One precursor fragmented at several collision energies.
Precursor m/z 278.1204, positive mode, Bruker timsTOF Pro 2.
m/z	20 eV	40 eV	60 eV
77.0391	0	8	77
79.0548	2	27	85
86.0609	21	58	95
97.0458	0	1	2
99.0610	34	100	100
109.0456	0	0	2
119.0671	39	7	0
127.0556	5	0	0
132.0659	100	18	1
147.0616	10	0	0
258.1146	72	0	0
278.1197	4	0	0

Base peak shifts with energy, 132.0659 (C5H10NO3+) first, then 99.0610 (C6H8F+) at the top of the ramp.
Adduct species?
[M+H]+
Fragmentation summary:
258.1146 C12H17FNO4+, 132.0659 C5H10NO3+, 119.0671 C6H9F2+, 99.0610 C6H8F+, 86.0609 C4H8NO+, 79.0548 C6H7+, 77.0391 C6H5+
So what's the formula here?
C12H17F2NO4
Structural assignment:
O=C(O)C1COCCN1C(=O)C1CCC(F)(F)CC1
